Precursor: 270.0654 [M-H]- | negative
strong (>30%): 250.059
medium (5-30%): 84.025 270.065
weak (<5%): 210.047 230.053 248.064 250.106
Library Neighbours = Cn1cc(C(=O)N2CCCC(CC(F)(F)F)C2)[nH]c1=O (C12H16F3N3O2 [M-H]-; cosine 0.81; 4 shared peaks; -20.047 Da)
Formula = C12H9F4N3
Smiles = Fc1ccc2ncnc(NC3CC3C(F)(F)F)c2c1
Name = 6-fluoro-N-[(1R,2R)-2-(trifluoromethyl)cyclopropyl]quinazolin-4-amine
Instrument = Orbitrap ID-X
Collision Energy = 15% (normalized)
